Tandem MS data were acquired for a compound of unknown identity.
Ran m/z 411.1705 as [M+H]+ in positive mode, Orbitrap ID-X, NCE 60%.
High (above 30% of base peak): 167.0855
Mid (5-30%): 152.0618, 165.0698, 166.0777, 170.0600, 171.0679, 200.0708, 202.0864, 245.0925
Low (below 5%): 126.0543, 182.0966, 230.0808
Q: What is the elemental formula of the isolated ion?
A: C26H23N2O3+
Q: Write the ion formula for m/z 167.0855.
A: C13H11+
Q: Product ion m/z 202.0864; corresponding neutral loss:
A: C14H11NO
Q: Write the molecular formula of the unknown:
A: C26H22N2O3
Q: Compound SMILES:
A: COc1cc(=O)n(-c2ccccc2)cc1C(=O)NC(c1ccccc1)c1ccccc1
